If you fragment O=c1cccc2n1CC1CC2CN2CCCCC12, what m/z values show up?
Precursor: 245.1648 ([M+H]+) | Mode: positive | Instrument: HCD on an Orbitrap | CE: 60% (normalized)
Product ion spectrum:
major, >30%	98.0960 [C6H12N+]
moderate, 5-30%	245.1650 [C15H21N2O+] 70.0647 [C4H8N+]
minor, <5%	148.1117 [C10H14N+] 96.0803 [C6H10N+]
